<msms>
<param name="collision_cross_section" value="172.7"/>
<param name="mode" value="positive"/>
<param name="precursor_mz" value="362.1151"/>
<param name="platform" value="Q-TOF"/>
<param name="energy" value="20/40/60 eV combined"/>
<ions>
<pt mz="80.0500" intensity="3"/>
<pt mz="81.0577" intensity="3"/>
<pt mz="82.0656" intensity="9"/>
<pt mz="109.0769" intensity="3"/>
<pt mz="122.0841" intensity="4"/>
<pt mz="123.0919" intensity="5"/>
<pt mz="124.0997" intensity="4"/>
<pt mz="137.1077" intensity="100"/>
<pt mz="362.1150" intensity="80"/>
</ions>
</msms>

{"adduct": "[M+H]+", "formula": "C15H18F3N3O2S", "groups": "sulfonamide, benzene ring, pyrazole, trifluoromethyl", "smiles": "Cc1nn(C)c(C)c1CCNS(=O)(=O)c1ccccc1C(F)(F)F"}
